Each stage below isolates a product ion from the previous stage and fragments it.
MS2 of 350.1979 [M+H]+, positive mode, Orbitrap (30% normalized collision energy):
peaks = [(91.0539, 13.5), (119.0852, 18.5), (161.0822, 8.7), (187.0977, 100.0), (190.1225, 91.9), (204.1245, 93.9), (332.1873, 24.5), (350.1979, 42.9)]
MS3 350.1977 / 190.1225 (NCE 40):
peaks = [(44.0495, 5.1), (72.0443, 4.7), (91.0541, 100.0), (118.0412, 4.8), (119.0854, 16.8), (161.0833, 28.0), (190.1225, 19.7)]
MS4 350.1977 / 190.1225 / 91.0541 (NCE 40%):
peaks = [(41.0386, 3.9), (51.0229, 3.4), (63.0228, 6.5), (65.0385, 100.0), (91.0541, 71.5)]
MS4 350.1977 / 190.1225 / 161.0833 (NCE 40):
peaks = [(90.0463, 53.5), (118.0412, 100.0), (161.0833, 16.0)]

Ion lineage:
C20H24N5O+, minus C8H8N4 gives C12H16NO+, minus C5H9NO gives C7H7+
C20H24N5O+, minus C8H8N4 gives C12H16NO+, minus C2H5 gives C10H11NO+
formula	C20H23N5O
smiles	n1nc(-n2cccc2)ccc1NCCNC(=O)C(CC)c1ccccc1
